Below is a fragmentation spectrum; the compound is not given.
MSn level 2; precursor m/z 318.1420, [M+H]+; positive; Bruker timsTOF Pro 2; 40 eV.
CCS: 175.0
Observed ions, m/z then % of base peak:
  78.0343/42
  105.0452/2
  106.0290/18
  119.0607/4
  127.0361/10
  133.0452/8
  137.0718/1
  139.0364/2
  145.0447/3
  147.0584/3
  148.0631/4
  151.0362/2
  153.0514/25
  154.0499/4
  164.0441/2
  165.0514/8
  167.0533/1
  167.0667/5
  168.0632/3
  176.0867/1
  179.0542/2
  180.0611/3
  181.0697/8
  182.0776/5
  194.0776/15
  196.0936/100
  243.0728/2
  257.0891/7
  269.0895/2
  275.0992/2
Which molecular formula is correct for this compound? C17H17F2N3O. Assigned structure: CN1CCC(NC(=O)c2ccccn2)C1c1ccc(F)c(F)c1.
